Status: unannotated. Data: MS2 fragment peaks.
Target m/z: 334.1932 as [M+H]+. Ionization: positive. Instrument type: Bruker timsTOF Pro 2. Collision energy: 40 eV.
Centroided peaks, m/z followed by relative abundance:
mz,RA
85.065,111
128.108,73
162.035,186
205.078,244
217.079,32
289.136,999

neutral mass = 333.1853
precursor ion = C18H25FN3O2+
formula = C18H24FN3O2
smiles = CN(C)CCN(CC1CCCO1)C(=O)c1cc2c(F)cccc2[nH]1
